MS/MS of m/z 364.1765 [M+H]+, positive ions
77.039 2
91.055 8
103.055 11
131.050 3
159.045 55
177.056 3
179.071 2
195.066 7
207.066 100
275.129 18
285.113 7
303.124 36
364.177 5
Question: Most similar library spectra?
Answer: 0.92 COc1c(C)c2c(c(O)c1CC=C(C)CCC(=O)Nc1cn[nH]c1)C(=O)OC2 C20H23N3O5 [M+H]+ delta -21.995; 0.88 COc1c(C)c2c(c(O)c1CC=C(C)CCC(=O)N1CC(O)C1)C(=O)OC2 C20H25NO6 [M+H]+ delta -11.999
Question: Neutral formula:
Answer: C19H25NO6
Question: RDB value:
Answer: 8
Question: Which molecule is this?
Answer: N-ethoxy-6-(4-hydroxy-6-methoxy-7-methyl-3-oxo-1,3-dihydro-2-benzofuran-5-yl)-4-methylhex-4-enamide
Question: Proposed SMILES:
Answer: CCONC(=O)CCC(C)=CCc1c(O)c2c(c(C)c1OC)COC2=O
Question: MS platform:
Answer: Bruker timsTOF Pro 2
Question: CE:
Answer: 20/40/60 eV combined
Question: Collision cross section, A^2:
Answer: 182.4
